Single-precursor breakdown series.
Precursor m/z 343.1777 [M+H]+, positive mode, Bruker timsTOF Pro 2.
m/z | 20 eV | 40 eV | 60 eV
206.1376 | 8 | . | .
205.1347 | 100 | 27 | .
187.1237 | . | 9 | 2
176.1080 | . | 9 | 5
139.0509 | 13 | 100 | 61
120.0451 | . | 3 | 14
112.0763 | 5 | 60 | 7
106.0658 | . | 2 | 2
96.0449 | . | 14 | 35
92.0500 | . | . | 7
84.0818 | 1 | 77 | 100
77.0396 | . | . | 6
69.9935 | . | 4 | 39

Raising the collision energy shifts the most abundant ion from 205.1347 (C12H17N2O+) to 84.0818 (C5H10N+).
FRAGMENTS: 205.1347 C12H17N2O+; 139.0509 C6H7N2O2+; 120.0451 C7H6NO+; 112.0763 C6H10NO+; 96.0449 C5H6NO+; 84.0818 C5H10N+
FORMULA: C18H22N4O3
SMILES: Cc1nc(NC(=O)N2CCCC(C(=O)Nc3ccccc3)C2)oc1C
NAME: N1-(4,5-dimethyl-1,3-oxazol-2-yl)-N3-phenylpiperidine-1,3-dicarboxamide
